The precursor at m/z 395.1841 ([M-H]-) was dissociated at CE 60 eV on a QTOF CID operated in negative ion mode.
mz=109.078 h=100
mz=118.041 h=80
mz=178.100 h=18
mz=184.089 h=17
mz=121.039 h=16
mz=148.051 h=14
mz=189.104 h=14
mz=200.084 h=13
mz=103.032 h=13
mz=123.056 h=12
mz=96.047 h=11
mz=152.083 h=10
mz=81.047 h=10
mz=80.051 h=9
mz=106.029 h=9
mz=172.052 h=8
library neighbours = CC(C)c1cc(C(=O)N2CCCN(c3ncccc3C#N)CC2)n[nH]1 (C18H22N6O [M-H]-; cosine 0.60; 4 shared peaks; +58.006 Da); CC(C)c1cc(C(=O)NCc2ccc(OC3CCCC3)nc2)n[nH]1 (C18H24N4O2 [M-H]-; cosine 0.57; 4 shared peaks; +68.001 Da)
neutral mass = 396.1910
formula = C20H24N6O3
fragments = 200.084 C11H10N3O-; 189.104 C11H13N2O-; 184.089 C11H10N3-; 178.100 C9H12N3O-; 148.051 C7H6N3O-; 121.039 C6H5N2O-; 118.041 C6H4N3-; 109.078 C6H9N2-
groups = amide; methoxy; pyridine; piperidine; pyrazole
smiles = COC1(c2nc(-c3ccccn3)no2)CCN(C(=O)c2cc(C(C)C)[nH]n2)CC1
